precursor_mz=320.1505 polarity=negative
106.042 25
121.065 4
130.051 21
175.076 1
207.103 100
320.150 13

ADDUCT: [M-H]-
NEUTRAL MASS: 321.1576
FORMULA: C17H23NO5
GROUPS: carboxylic acid; amide; methoxy; benzene ring; morpholine
SMILES: COc1ccccc1CC(C)CC(=O)N1CCOCC1C(=O)O
INSTRUMENT: Bruker timsTOF Pro 2
COLLISION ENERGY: 20/40/60 eV combined
CCS: 175.3
